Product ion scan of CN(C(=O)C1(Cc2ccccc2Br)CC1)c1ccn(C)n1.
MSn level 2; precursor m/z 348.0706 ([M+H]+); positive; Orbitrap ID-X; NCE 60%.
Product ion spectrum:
42.034	3
56.049	3
81.044	4
82.052	5
83.060	5
93.045	4
97.063	9
110.071	87
112.087	9
115.054	15
116.062	5
128.062	3
129.070	48
130.078	100
138.103	9
164.082	4
168.965	19
169.076	6
